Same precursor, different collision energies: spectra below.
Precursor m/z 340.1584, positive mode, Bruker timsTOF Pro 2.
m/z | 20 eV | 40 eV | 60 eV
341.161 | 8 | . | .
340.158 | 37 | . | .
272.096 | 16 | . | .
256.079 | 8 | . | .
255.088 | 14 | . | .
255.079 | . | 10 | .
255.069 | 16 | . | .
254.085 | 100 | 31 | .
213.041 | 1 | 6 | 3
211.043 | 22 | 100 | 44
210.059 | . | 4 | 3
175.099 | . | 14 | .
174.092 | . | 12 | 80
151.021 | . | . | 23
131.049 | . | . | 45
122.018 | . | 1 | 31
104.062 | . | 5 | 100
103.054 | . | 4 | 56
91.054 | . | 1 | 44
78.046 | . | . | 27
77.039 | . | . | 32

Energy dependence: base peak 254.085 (C12H16NO3S+) at low CE -> 104.062 (C8H8+) at high CE.
Question: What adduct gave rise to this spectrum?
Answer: [M+H]+
Question: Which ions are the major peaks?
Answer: 272.096 C12H18NO4S+, 255.069 C12H15O4S+, 254.085 C12H16NO3S+, 211.043 C10H11O3S+, 175.099 C11H13NO+, 174.092 C11H12NO+, 151.021 C8H7OS+, 131.049 C9H7O+
Question: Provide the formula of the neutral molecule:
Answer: C17H25NO4S
Question: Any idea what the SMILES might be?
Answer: CCc1ccc(C(=O)N2CCOCC2(C)CC)cc1S(C)(=O)=O
